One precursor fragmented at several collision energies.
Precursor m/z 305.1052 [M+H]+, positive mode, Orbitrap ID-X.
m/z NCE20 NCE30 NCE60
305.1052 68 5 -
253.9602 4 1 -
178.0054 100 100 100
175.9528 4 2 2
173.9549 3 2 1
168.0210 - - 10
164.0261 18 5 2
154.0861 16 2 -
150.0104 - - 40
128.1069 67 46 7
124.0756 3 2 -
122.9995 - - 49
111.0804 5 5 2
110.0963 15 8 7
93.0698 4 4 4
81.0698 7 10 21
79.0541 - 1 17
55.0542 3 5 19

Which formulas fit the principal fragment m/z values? 178.0054 C9H5ClNO+, 154.0861 C8H12NO2+, 150.0104 C8H5ClN+, 128.1069 C7H14NO+, 110.0963 C7H12N+, 81.0698 C6H9+, 79.0541 C6H7+, 55.0542 C4H7+. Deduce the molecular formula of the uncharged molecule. C16H17ClN2O2. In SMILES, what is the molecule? O=C(c1cc2ccc(Cl)cc2[nH]1)N1CC(C2CCOC2)C1.
